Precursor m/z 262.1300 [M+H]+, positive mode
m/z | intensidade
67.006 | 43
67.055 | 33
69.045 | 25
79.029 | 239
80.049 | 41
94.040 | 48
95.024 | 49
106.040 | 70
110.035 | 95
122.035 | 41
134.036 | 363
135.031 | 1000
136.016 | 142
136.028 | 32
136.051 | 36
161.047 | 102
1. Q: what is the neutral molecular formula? C12H15N5O2
2. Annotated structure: O=c1nc(N2CCOC3CCCC32)[nH]c2[nH]ncc12
3. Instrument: Bruker timsTOF Pro 2
4. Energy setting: 60 eV
5. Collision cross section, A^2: 159.4
